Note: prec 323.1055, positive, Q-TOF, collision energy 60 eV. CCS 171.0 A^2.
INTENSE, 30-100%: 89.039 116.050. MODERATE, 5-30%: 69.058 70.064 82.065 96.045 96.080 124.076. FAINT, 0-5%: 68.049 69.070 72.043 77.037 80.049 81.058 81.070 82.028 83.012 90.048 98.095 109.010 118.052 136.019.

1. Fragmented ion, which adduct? [M+H]+
2. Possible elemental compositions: C15H18N2O4S (-1.6 ppm), C11H11F5N6 (+5.2 ppm), C10H16ClFN6O3 (+8.0 ppm); 69 CHNOPSFCl formulas within 10 ppm
3. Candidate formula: C15H18N2O4S
4. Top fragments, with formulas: 124.076 C7H10NO+; 116.050 C8H6N+; 96.080 C6H10N+; 96.045 C5H6NO+; 89.039 C7H5+; 82.065 C5H8N+; 70.064 C4H8N+; 69.058 C4H7N+
5. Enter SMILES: Cc1ccc(C#N)cc1S(=O)(=O)N1CCC(C(=O)O)C(C)C1
6. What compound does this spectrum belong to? 1-(5-cyano-2-methylbenzenesulfonyl)-3-methylpiperidine-4-carboxylic acid
